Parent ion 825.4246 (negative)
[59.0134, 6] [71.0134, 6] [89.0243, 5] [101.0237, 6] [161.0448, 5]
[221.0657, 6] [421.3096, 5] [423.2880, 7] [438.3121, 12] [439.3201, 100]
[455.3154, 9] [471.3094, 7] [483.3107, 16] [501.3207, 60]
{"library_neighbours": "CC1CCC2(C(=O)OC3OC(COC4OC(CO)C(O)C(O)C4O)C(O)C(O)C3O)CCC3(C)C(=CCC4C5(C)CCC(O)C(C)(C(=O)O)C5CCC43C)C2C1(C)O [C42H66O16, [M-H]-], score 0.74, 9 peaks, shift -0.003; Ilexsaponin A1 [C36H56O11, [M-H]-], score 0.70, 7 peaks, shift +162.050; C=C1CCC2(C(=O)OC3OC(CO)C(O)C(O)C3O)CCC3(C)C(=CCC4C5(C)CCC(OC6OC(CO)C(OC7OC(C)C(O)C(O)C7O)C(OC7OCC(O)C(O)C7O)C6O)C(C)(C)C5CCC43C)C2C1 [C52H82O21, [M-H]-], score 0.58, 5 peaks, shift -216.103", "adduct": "[M-H]-", "formula": "C42H66O16", "smiles": "CC1(C)CCC2(C(=O)OC3OC(COC4OC(CO)C(O)C(O)C4O)C(O)C(O)C3O)CCC3(C)C(=CCC4C5(C)CCC(O)C(C)(C(=O)O)C5CCC43C)C2C1O", "instrument": "Orbitrap ID-X", "collision_energy": "NCE 45%"}
